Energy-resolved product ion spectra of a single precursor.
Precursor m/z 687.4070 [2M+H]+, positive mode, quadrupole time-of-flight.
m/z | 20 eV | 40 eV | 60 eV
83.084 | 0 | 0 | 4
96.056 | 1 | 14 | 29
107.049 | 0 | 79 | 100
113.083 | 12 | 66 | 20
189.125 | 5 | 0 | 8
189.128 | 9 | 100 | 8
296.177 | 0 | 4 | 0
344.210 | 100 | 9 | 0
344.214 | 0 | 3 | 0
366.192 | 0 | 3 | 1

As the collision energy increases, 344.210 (C18H26N5O2+) gives way to 107.049 (C7H7O+) as the dominant ion.
Q: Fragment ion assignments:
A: 344.210 C18H26N5O2+, 189.128 C13H17O+, 113.083 C4H9N4+, 107.049 C7H7O+, 96.056 C4H6N3+
Q: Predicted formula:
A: C18H25N5O2
Q: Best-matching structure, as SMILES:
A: O(c1ccc(CNC(=O)NC(C)c2nc[nH]n2)cc1)C1CCCCC1
